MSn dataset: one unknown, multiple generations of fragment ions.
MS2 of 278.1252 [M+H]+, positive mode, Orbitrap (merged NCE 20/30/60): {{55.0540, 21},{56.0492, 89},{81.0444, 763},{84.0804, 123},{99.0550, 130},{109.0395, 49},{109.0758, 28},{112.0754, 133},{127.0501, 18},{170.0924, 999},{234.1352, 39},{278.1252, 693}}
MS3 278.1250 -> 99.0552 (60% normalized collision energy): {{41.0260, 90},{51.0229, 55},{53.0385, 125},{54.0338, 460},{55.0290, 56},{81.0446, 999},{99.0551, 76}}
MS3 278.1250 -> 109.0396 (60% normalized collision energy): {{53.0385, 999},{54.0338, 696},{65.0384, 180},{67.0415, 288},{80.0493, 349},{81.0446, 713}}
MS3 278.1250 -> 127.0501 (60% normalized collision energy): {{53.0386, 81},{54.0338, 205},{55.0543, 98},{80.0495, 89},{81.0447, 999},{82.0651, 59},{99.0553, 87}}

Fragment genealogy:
C12H16N5O3+ -(C8H9N3O2)-> C4H7N2O+
C12H16N5O3+ -(C7H11N3O2)-> C5H5N2O+
C12H16N5O3+ -(C7H9N3O)-> C5H7N2O2+
Deduce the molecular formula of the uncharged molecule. C12H15N5O3. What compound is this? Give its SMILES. O=C(Cc1ccn[nH]1)N1CCC(c2n[nH]c(=O)o2)CC1.
